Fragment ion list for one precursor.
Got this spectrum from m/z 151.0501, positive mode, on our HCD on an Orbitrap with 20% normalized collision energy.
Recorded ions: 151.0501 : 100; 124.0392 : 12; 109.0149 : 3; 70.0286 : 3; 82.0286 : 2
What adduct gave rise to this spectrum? [M+H]+. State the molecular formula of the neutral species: C7H6N2O2. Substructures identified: methoxy; nitrile; pyridine. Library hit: 3-Pyridinecarbonitrile, 1,2-dihydro-4-methoxy-2-oxo-. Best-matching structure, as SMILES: COc1cc[nH]c(=O)c1C#N.
